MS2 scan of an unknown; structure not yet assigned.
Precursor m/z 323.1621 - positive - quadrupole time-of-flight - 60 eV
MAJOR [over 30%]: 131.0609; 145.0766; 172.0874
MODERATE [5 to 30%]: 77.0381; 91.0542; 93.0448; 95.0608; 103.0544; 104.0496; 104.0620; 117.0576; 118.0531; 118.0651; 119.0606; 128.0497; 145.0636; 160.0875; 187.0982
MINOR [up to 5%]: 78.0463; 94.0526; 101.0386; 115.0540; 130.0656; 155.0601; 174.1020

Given [M+H]+, one obtains M = 323.1621 - 1.0073 = 322.1548 Da.
There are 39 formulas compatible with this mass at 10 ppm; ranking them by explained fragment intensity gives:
C14H19FN6O2 -1.6 ppm, 100%
C17H18N6O +1.9 ppm, 100%
C15H23N4O2P -3.2 ppm, 100%
C14H22N6OS -8.6 ppm, 100%
Tied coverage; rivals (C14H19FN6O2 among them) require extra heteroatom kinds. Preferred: C17H18N6O, +1.9 ppm, RDBE 12.
Sub-formulas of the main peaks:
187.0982 C10H11N4+, loss of C7H8N2O
172.0874 C10H10N3+, loss of C7H9N3O
145.0636 C10H9O+, loss of C7H10N6
104.0620 C8H8+, loss of C9H11N6O
103.0544 C8H7+, loss of C9H12N6O
93.0448 C5H5N2+, loss of C12H14N4O
91.0542 C7H7+, loss of C10H12N6O; benzyl/tropylium
Suggested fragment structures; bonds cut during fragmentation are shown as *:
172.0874 *C(C)c1ccc(-n2cncn2)cc1
104.0620 *c1ccc(C(*)C)cc1
103.0544 *c1ccc(C(*)C)cc1
93.0448 *c1cnc(C)cn1
The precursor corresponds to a C17H18N6O species with structure Cc1cnc(C(=O)N(C)C(C)c2ccc(-n3cncn3)cc2)cn1.
